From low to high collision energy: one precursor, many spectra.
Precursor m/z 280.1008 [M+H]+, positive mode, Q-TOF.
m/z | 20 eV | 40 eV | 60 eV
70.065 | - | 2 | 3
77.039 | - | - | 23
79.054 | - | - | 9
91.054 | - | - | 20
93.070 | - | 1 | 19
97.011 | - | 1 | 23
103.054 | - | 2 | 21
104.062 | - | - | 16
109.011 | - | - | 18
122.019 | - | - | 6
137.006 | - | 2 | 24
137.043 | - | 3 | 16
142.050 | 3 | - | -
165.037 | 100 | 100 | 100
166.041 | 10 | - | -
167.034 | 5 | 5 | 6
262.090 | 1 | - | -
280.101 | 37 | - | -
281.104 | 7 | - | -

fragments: 165.037 C9H9OS+, 137.043 C8H9S+, 137.006 C7H5OS+, 109.011 C6H5S+, 97.011 C5H5S+
formula: C14H17NO3S
smiles: O=C(O)C1CCN(C(=O)c2cc3c(s2)CCCC3)C1
name: 1-(4,5,6,7-tetrahydro-1-benzothiophene-2-carbonyl)pyrrolidine-3-carboxylic acid
